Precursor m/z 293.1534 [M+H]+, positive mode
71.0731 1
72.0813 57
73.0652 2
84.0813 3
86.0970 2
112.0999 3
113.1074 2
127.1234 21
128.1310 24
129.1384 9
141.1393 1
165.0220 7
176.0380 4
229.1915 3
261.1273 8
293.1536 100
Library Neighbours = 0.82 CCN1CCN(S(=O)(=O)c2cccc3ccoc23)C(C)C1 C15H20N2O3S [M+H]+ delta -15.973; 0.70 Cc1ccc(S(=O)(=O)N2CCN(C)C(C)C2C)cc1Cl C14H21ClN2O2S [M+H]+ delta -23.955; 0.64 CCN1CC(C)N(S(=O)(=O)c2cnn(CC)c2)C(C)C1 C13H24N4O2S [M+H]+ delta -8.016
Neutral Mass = 292.1457
Candidate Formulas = C11H22FN4O2P (-1.1 ppm), C12H24N2O4S (+1.5 ppm), C14H25ClO4 (+6.8 ppm); 24 CHNOPSFCl formulas within 10 ppm
Formula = C12H24N2O4S
Fragments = 261.1273 C11H21N2O3S+, 129.1384 C7H17N2+, 128.1310 C7H16N2+, 127.1234 C7H15N2+, 72.0813 C4H10N+
Neutral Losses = CH4O (methanol) to 261.1273
Smiles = COC(=O)C(C)CS(=O)(=O)N1CCN(C)C(C)C1C
Instrument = Bruker timsTOF Pro 2
Collision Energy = 20/40/60 eV combined
Ccs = 165.5
